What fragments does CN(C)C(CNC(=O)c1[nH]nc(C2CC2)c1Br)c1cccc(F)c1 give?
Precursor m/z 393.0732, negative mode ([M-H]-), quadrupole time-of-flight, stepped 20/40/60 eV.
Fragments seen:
- tall, above 30% of base peak: 78.9197 [Br-] 184.9722 [C6H6BrN2-] 393.0731 [C17H19BrFN4O-]
- medium, 5-30%: 117.9298 227.9785 [C7H7BrN3O-]
Ion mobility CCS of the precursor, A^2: 190.9
